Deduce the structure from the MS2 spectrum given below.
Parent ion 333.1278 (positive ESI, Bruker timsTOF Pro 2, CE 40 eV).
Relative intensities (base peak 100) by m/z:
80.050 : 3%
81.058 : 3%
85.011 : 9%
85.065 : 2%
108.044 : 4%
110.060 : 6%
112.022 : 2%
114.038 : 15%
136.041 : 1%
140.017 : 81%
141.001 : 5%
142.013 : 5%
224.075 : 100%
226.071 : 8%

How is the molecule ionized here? [M+H]+. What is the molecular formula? C17H20N2O3S. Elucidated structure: N(C(=O)c1sc(NC(=O)C(C)(C)C)cc1C)c1ccccc1O.
